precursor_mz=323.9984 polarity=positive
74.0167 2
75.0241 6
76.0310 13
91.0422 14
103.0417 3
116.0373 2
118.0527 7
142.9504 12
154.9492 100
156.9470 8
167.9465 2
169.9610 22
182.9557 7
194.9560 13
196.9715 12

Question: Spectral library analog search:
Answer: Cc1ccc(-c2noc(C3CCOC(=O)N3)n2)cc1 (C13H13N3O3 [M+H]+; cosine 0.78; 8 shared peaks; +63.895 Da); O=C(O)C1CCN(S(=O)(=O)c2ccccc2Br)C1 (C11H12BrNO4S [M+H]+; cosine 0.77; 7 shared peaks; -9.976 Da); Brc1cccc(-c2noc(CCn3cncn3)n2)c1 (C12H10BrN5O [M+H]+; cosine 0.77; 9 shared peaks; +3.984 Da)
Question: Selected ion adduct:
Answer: [M+H]+
Question: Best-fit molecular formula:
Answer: C12H10BrN3O3
Question: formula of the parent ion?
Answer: C12H11BrN3O3+
Question: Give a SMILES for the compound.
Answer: O=C1NC(c2nc(-c3ccc(Br)cc3)no2)CCO1
Question: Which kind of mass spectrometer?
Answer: Bruker timsTOF Pro 2
Question: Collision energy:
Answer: 60 eV
Question: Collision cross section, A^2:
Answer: 172.9
